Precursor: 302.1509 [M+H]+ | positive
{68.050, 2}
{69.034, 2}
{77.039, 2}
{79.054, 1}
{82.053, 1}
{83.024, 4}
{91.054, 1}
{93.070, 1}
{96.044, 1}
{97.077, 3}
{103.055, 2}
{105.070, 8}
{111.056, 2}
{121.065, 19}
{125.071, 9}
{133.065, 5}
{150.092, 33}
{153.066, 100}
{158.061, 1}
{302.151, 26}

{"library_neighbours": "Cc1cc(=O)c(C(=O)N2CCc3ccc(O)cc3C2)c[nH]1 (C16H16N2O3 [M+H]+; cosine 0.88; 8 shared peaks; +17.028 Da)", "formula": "C16H19N3O3", "fragments": "153.066 C7H9N2O2+; 150.092 C9H12NO+; 133.065 C9H9O+; 125.071 C6H9N2O+; 121.065 C8H9O+; 105.070 C8H9+; 83.024 C3H3N2O+", "groups": "amide; phenol; benzene ring", "smiles": "Cc1noc(CCCC(=O)N2CCc3ccc(O)cc3C2)n1", "instrument": "Bruker timsTOF Pro 2", "collision_energy": "stepped 20/40/60 eV", "ccs": "173.5"}
